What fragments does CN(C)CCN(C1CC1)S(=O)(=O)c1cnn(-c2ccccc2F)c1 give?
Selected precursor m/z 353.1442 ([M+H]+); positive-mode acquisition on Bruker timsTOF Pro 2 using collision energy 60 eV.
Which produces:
70.067 31
72.081 159
75.024 25
82.066 42
83.030 34
84.082 59
86.098 28
95.030 242
102.034 31
107.030 81
122.041 999
123.036 27
133.046 357
137.050 25
147.036 35
154.013 30
161.051 49
209.018 293
